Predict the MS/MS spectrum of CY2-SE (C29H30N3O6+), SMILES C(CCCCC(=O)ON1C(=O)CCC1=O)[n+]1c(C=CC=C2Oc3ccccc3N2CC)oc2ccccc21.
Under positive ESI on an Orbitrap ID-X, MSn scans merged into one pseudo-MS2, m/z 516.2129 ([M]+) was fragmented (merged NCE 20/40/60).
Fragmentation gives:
1) 65.0386:8
2) 115.0542:14
3) 170.0601:100
4) 172.0758:44
5) 196.0758:35
6) 197.0836:16
7) 305.1287:7
8) 516.2126:15
